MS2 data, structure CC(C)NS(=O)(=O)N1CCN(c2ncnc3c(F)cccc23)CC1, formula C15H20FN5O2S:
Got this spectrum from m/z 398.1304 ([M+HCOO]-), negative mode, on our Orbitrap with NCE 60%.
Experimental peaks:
Peak	m/z (Th)	Height (%)	Annotation
1	44.9977	6
2	64.9697	4	HO2S-
3	122.0275	5	C3H8NO2S-
4	142.0404	11
5	161.0514	51
6	162.0467	100
7	175.0545	14	C6H11N2O2S-
8	188.0622	60
9	202.0654	5
10	207.0440	4
11	231.1044	49
12	258.0989	6
